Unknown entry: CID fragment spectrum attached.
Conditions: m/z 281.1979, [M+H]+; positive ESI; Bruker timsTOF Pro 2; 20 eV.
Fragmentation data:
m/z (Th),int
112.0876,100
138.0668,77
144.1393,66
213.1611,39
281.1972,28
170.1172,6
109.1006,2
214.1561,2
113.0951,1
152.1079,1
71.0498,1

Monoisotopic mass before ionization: 280.1899. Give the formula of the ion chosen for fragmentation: C14H25N4O2+. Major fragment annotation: 213.1611 C11H21N2O2+; 170.1172 C9H16NO2+; 144.1393 C8H18NO+; 138.0668 C6H8N3O+; 112.0876 C5H10N3+. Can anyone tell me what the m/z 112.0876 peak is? C5H10N3+. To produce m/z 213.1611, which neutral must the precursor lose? C3H4N2. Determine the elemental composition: C14H24N4O2. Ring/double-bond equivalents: 5. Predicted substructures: urea; pyrazole. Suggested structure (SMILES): CC(C)C1OCCC1CNC(=O)NCCn1cccn1.
